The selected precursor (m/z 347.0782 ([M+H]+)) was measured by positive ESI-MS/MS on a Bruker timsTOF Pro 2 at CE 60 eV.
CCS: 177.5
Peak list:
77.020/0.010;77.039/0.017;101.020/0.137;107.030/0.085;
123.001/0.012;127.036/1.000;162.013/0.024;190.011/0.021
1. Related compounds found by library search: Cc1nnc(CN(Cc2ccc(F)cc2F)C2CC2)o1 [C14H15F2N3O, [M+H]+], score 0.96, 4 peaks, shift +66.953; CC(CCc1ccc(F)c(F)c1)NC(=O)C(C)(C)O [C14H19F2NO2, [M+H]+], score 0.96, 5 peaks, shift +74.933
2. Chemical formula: C16H12F2N4OS
3. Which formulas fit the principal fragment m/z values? 127.036 C7H5F2+
4. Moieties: amide, benzene ring, thiazole, aryl fluoride
5. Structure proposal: CN(Cc1ccc(F)c(F)c1)C(=O)c1csc(-c2cnccn2)n1
